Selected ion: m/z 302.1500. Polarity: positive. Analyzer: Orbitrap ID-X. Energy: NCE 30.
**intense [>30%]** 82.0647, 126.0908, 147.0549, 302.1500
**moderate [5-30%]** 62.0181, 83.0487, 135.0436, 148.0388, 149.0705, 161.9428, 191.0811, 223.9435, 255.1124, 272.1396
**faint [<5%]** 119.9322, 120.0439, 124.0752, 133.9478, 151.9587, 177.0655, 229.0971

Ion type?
[M+H]+
Which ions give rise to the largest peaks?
272.1396 C15H18N3O2+, 255.1124 C15H15N2O2+, 191.0811 C10H11N2O2+, 149.0705 C8H9N2O+, 148.0388 C8H6NO2+, 147.0549 C8H7N2O+, 135.0436 C8H7O2+, 82.0647 C5H8N+
Neutral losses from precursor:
CH2O (formaldehyde) to 272.1396
Anyone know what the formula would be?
C16H19N3O3
What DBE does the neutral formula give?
9
Which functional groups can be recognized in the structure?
secondary amine; benzene ring; piperidine
Q: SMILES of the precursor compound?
c1ccc2c(c1)OCC(c1noc(CC3CCNCC3)n1)O2
